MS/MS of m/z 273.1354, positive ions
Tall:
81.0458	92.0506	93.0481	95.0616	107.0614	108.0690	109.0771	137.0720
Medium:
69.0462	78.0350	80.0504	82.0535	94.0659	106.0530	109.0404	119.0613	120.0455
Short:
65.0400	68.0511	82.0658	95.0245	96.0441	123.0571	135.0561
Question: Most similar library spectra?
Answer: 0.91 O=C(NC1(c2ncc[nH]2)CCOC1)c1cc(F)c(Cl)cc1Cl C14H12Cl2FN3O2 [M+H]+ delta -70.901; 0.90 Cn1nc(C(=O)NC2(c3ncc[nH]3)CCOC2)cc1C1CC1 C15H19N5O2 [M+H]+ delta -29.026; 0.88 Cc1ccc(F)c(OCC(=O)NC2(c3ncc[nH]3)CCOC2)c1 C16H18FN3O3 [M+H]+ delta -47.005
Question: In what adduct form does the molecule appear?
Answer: [M+H]+
Question: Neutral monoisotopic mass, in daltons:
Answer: 272.1273
Question: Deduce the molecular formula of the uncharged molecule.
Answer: C14H16N4O2
Question: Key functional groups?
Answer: amide; pyridine; imidazole
Question: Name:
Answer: N-[3-(1H-imidazol-2-yl)oxolan-3-yl]-3-methylpyridine-4-carboxamide
Question: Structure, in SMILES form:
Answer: Cc1cnccc1C(=O)NC1(c2ncc[nH]2)CCOC1
Question: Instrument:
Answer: Bruker timsTOF Pro 2
Question: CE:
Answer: 60 eV
Question: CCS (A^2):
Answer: 164.5
